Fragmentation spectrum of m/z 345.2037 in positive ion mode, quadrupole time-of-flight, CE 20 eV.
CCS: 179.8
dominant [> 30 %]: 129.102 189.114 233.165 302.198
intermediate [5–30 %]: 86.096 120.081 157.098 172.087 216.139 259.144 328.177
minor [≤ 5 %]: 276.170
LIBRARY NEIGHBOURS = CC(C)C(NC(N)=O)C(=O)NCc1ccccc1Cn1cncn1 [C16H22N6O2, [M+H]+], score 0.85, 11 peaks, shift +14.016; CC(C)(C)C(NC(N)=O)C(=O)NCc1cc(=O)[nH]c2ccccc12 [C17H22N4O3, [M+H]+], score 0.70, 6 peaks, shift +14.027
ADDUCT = [M+H]+
FORMULA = C17H24N6O2
FRAGMENTS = 302.198 C16H24N5O+; 233.165 C14H21N2O+; 189.114 C10H13N4+; 129.102 C6H13N2O+; 120.081 C8H10N+
DIAGNOSTIC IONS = 86.096 = leucine/isoleucine immonium
GROUPS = amide; urea; benzene ring
SMILES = CC(C)CC(NC(N)=O)C(=O)NCc1ccc(Cn2cncn2)cc1
NAME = 2-(carbamoylamino)-4-methyl-N-({4-[(1H-1,2,4-triazol-1-yl)methyl]phenyl}methyl)pentanamide
